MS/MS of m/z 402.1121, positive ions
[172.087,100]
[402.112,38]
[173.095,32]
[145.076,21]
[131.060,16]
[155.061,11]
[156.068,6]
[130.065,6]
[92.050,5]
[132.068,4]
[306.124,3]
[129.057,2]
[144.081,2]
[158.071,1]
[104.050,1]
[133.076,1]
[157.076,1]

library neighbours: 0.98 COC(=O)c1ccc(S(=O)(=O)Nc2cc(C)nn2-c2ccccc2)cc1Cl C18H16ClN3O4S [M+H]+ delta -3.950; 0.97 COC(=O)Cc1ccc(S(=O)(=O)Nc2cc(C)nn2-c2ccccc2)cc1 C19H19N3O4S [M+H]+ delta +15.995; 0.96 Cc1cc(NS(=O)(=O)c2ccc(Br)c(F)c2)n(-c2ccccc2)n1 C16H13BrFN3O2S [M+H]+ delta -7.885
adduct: [M+H]+
formula: C19H19N3O5S
fragments: 172.087 C10H10N3+, 155.061 C10H7N2+, 145.076 C9H9N2+
smiles: COC(=O)c1ccc(S(=O)(=O)Nc2cc(C)nn2-c2ccccc2)cc1OC
instrument: Orbitrap ID-X
collision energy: stepped or merged NCE 20/45/60
